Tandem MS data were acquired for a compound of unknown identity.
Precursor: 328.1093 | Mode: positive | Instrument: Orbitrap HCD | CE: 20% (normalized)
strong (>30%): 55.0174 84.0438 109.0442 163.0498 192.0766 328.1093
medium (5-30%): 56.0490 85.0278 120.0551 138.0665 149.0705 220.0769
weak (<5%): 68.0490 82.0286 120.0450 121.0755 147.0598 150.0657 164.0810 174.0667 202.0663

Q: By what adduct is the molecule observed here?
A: [M+H]+
Q: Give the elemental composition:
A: C17H14FN3O3
Q: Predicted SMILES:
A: C1C(c2nc(-c3ccco3)no2)CN1C(=O)Cc1ccc(F)cc1
